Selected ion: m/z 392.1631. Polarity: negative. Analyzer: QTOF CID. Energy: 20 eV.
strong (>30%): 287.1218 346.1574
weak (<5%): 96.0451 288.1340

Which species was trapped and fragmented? [M+HCOO]-. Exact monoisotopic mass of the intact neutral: 347.1645. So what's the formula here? C18H22FN3O3. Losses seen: CH2O2 (formic acid from the adduct) to 346.1574. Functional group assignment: amide; alcohol; methoxy; benzene ring; pyridine; piperidine; aryl fluoride. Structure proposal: COCc1cc(N2CCCC(O)(CC(N)=O)C2)c2cc(F)ccc2n1.
